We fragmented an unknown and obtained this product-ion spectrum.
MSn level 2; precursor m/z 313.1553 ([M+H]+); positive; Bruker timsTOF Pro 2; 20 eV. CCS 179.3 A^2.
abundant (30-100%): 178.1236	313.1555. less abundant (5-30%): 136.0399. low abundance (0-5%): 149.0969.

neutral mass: 312.1474
formula: C18H20N2O3
rdbe: 10
smiles: CCOc1ccc2c(c1)CN(C(=O)c1c[nH]c(C)cc1=O)CC2
